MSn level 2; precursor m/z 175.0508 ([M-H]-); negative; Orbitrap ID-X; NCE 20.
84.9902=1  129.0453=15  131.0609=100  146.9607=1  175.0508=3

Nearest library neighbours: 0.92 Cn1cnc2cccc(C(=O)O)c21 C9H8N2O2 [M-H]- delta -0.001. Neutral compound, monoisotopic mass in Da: 176.0586. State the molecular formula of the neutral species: C9H8N2O2. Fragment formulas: 131.0609 C8H7N2-, 129.0453 C8H5N2-. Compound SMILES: O=C(O)Cc1c[nH]c2cnccc12.
